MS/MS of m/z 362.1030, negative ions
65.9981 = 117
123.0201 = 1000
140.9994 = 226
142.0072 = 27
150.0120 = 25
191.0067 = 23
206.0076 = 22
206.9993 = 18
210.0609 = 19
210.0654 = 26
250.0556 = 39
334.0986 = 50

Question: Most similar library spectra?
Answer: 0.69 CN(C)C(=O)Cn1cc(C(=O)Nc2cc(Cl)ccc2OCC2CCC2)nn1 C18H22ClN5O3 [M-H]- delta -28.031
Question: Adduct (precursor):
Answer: [M-H]-
Question: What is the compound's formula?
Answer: C16H18ClN5O3
Question: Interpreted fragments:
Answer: 123.0201 C5H3N2O2-
Question: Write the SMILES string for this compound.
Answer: NC(=O)Cn1cc(C(=O)Nc2cc(Cl)ccc2OCC2CCC2)nn1
Question: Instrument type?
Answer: Bruker timsTOF Pro 2
Question: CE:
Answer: 20/40/60 eV combined
Question: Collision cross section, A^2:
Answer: 201.4
